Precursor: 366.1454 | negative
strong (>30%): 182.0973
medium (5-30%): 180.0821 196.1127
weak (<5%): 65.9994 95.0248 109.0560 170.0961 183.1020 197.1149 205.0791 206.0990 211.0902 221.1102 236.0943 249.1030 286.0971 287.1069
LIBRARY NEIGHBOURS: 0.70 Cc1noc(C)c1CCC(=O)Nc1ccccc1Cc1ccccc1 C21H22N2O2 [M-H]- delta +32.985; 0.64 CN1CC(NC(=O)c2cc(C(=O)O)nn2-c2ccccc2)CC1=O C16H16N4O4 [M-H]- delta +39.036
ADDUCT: [M+HCOO]-
NEUTRAL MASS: 321.1477
FORMULA: C19H19N3O2
FRAGMENTS: 249.1030 C16H13N2O-; 221.1102 C15H13N2-; 182.0973 C13H12N-; 180.0821 C13H10N-; 170.0961 C12H12N-
SMILES: N#CCC1(O)CN(C(=O)c2cc(C3CC3)nc3ccc(C)cc23)C1
INSTRUMENT: Bruker timsTOF Pro 2
COLLISION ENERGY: 60 eV
CCS: 192.3
